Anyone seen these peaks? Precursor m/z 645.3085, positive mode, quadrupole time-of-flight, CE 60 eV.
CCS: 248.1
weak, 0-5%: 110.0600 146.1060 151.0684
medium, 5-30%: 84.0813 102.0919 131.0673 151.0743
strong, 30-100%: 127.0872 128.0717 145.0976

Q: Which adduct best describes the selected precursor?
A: [2M+H]+
Q: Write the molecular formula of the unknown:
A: C14H21F3N2O3
Q: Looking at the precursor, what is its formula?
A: C28H43F6N4O6+
Q: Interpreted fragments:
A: 145.0976 C6H13N2O2+; 128.0717 C6H10NO2+; 127.0872 C6H11N2O+
Q: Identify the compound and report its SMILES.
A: NC(=O)N1CCCC1COC(=O)C1CCCC(C(F)(F)F)C1
Q: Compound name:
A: (1-carbamoylpyrrolidin-2-yl)methyl 3-(trifluoromethyl)cyclohexane-1-carboxylate
